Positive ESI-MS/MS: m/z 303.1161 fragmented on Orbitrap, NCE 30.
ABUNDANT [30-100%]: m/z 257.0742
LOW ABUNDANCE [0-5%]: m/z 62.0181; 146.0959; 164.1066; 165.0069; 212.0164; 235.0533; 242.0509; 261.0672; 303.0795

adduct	[M+H]+
candidate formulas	C16H18N2O2S (-0.2 ppm), C14H12F2N6 (-1.1 ppm), C16H15F5 (-1.9 ppm), C11H21F2O5P (-2.1 ppm), C11H21F3N2S2 (-3.3 ppm); 25 CHNOPSFCl formulas within 5 ppm
formula	C16H18N2O2S
fragments	257.0742 C14H13N2OS+; 242.0509 C13H10N2OS+
